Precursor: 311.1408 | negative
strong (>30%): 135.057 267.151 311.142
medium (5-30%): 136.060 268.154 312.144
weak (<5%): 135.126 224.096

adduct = [M-H]-
candidate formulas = C18H20N2O3 (+2.2 ppm), C13H29ClN2S2 (+6.4 ppm), C13H26FO5P (-6.8 ppm); 36 CHNOPSFCl formulas within 10 ppm
formula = C18H20N2O3
fragments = 267.151 C17H19N2O-, 135.057 C7H7N2O-
neutral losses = CO2 (carbon dioxide) to 267.151
smiles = Cc1ncc(C(=O)O)cc1C(=O)NCc1ccc(C(C)C)cc1
name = 6-methyl-5-({[4-(propan-2-yl)phenyl]methyl}carbamoyl)pyridine-3-carboxylic acid
instrument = Bruker timsTOF Pro 2
collision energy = 20 eV
ccs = 191.5
